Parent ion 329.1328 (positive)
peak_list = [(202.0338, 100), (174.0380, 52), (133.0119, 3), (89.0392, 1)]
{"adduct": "[M+H]+", "neutral_mass": "328.1245", "candidate_formulas": "C10H22ClFN6OS (+2.1 ppm), C8H21FN8OS2 (-2.6 ppm), C18H20N2O2S (+3.0 ppm), C10H16N8O5 (+3.5 ppm), C11H20F3N4O2P (-6.3 ppm); 59 CHNOPSFCl formulas within 10 ppm", "formula": "C18H20N2O2S", "smiles": "Cc1nc(-c2ccc(C(=O)NC3CC3C3CCCO3)cc2)cs1", "instrument": "Bruker timsTOF Pro 2", "collision_energy": "40 eV", "ccs": "183.9"}
